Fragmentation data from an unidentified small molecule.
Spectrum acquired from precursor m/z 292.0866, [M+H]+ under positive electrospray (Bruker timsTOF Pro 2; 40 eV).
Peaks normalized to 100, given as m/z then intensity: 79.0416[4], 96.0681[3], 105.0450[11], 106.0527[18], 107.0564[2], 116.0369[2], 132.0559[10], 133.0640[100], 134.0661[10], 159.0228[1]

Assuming [M+H]+, what neutral mass results? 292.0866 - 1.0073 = 291.0793 Da.
Candidates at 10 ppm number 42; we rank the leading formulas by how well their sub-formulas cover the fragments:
C12H13N5O2S +1.1 ppm, 100%
C9H14FN5O3S -2.8 ppm, 100%
C12H10FN5O3 +8.8 ppm, 100%
Both C12H13N5O2S and C12H10FN5O3 annotate the same product ions, yet the formula is C12H13N5O2S (+1.1 ppm, RDBE 9).
Which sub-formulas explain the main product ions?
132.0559 C7H6N3+, loss of C5H8N2O2S
79.0416 C5H5N+, loss of C7H9N4O2S
Structure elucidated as Cc1nn(C)cc1S(=O)(=O)Nc1cccc2[nH]ncc12; its formula is C12H13N5O2S.
